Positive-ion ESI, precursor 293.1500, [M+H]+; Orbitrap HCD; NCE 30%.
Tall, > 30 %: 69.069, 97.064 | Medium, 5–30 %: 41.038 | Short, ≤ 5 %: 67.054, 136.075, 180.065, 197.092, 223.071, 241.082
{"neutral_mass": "292.1423", "precursor_ion": "C15H21N2O4+", "formula": "C15H20N2O4", "smiles": "C1CC(c2cc(C(=O)O)on2)CCN1C(=O)C1(CC)CC1"}
